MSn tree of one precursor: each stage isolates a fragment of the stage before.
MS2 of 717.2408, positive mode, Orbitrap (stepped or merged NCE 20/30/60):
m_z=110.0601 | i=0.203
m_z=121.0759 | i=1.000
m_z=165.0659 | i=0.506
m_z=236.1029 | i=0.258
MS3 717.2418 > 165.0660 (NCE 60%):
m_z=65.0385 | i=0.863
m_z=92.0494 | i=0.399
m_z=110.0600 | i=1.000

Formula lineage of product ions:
C35H35F2N8O5S+ -(C27H26F2N6O3S)-> C8H9N2O2+
ADDUCT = [M]+
FORMULA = C35H35F2N8O5S+
CLASS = Carboxylic acids and derivatives / Amino acids, peptides, and analogues
NAME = Isavuconazonium
SMILES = CNCC(=O)OCc1cccnc1N(C)C(=O)OC(C)[n+]1cnn(CC(O)(c2cc(F)ccc2F)C(C)c2nc(-c3ccc(C#N)cc3)cs2)c1
